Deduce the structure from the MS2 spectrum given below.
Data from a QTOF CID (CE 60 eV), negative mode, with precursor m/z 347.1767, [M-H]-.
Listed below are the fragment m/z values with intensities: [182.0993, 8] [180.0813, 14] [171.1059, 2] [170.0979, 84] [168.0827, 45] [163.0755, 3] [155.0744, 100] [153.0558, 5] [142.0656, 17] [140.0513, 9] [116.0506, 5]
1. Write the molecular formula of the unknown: C22H24N2O2
2. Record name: 2-{1-[3-(methoxymethyl)benzoyl]piperidin-4-yl}-1H-indole
3. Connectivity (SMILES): COCc1cccc(C(=O)N2CCC(c3cc4ccccc4[nH]3)CC2)c1
